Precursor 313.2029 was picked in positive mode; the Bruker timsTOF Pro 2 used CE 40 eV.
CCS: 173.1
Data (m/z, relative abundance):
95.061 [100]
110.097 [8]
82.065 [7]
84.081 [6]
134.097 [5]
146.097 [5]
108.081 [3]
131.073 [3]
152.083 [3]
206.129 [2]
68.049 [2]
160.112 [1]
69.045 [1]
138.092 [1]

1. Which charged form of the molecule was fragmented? [M+H]+
2. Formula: C18H24N4O
3. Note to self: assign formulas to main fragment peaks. 146.097 C10H12N+, 134.097 C9H12N+, 110.097 C7H12N+, 95.061 C5H7N2+, 84.081 C5H10N+, 82.065 C5H8N+
4. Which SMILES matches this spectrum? Cc1cccc(NC2CCN(C(=O)C(C)n3cccn3)CC2)c1
